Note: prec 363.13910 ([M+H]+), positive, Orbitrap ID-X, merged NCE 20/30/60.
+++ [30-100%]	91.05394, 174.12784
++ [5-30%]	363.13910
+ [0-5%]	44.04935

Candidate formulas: C20H24Cl2N2 (+0.5 ppm), C14H22N2O9 (-2.0 ppm), C13H28FO6PS (-2.8 ppm), C11H22F3N4O4P (-3.5 ppm); 50 CHNOPSFCl formulas within 5 ppm
Candidate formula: C20H24Cl2N2
Fragment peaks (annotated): 174.12784 C12H16N+, 91.05394 C7H7+
Which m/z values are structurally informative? 91.05394 = benzyl/tropylium
Annotated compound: NAE-IN-M22
Can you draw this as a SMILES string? Clc1ccc(CCNC2CCN(Cc3ccccc3)CC2)c(Cl)c1
